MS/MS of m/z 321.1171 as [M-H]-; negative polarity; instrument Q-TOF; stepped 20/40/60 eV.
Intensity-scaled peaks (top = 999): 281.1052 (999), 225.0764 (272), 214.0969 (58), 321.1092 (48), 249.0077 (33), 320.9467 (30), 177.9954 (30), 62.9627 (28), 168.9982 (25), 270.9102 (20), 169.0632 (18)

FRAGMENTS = 281.1052 C15H13N4O2-, 225.0764 C12H9N4O-, 214.0969 C12H12N3O-
FORMULA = C15H16F2N4O2
SMILES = CCC(=O)Nc1cccc(C(=O)Nc2c(C(F)F)n[nH]c2C)c1
NAME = N-[3-(difluoromethyl)-5-methyl-1H-pyrazol-4-yl]-3-propanamidobenzamide
